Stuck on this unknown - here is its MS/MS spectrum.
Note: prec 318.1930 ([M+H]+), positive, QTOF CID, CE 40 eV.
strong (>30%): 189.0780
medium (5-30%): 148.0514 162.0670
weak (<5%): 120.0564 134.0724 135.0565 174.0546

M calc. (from [M+H]+): 318.1930 - 1.0073 = 317.1857 Da
Formula: C16H23N5O2, +1.7 ppm, RDBE 8 (one of 15 candidates at 10 ppm).
The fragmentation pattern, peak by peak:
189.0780 C9H9N4O+, loss of C7H15NO
162.0670 C8H8N3O+, loss of C8H16N2O
148.0514 C7H6N3O+, loss of C9H18N2O
120.0564 C6H6N3+, loss of C10H18N2O2
ID: CC(C)C1CN(C(=O)c2cn(C)nc2-c2cnn(C)c2)CCO1  FORMULA: C16H23N5O2
